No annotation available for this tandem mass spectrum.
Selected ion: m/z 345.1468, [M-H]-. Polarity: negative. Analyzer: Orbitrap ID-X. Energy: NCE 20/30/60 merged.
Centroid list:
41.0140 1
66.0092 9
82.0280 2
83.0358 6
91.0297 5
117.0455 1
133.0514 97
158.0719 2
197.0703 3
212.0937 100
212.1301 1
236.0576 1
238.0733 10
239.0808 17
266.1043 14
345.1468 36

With [M-H]- as the ion type, we get M = 345.1468 + 1.0073 = 346.1541.
Note: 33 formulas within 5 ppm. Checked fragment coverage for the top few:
C15H23FN2O6 +0.2 ppm, 57%
C19H18N6O -0.4 ppm, 100%
C11H20ClFN10 -1.2 ppm, 62%
C11H22N8O3S +1.5 ppm, 62%
C16H19FN6O2 -3.7 ppm, 99%
Top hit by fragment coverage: C19H18N6O [-0.4 ppm, RDBE 14]
Top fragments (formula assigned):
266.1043 C14H12N5O-, loss of C5H5N
239.0808 C12H9N5O-, loss of C7H8N
238.0733 C12H8N5O-, loss of C7H9N
212.0937 C11H10N5-, loss of C8H7NO
133.0514 C6H5N4-, loss of C13H12N2O
83.0358 C2H3N4-, loss of C17H14N2O
66.0092 C2N3-, loss of C17H17N3O
Suggested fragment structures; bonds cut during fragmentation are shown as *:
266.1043 *C1C(C(=O)Nc2ccccc2C)=C(C)Nc2ncnn21
239.0808 *C(=O)C1=C(C)Nc2ncnn2C1c1cccnc1
238.0733 *C(=O)C1=C(C)Nc2ncnn2C1c1cccnc1
212.0937 *C1=C(C)Nc2ncnn2C1c1cccnc1
Taken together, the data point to CC1=C(C(=O)Nc2ccccc2C)C(c2cccnc2)n2ncnc2N1 (C19H18N6O).
